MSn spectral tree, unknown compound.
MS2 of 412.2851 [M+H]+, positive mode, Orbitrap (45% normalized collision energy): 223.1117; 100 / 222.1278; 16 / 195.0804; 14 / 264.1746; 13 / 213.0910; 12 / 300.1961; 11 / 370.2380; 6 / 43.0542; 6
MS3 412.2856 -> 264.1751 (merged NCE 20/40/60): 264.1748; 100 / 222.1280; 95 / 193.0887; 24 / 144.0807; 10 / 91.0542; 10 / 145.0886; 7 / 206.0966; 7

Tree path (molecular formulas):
C26H38NO3+ -(C7H16O3)-> C19H22N+
FORMULA: C26H37NO3
CLASS: Benzenoids > Benzene and substituted derivatives > Diphenylmethanes
SMILES: CC(C)C(=O)Oc1ccc(CO)cc1C(CCN(C(C)C)C(C)C)c1ccccc1
NAME: Fesoterodine
